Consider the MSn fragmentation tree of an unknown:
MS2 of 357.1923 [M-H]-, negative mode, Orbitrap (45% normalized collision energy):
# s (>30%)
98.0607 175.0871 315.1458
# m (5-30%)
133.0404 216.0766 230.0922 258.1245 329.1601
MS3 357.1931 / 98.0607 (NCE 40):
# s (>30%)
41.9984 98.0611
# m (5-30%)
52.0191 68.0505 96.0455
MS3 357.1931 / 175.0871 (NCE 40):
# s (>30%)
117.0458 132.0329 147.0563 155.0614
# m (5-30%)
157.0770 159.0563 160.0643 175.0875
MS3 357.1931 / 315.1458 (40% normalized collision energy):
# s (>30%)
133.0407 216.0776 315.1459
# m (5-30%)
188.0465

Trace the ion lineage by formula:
C19H25N4O3-, minus C14H17N3O2 gives C5H8NO-
C19H25N4O3-, minus C9H14N2O2 gives C10H11N2O-
C19H25N4O3-, minus C3H6 gives C16H19N4O3-
Q: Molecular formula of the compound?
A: C19H26N4O3
Q: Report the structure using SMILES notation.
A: CC(CNC(=O)c1ccc2c(c1)NC(=O)CCN2C)N1CCCCC1=O
Q: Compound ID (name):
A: 1-methyl-4-oxo-N-[2-(2-oxopiperidin-1-yl)propyl]-2,3,4,5-tetrahydro-1H-1,5-benzodiazepine-7-carboxamide
